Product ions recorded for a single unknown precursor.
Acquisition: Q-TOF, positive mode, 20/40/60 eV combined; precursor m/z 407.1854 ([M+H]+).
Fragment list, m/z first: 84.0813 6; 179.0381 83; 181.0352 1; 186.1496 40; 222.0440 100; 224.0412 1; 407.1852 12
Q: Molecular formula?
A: C20H27ClN4O3
Q: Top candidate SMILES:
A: Cn1c(CNC(=O)N2CCC(OCC3CCOC3)CC2)nc2cccc(Cl)c21
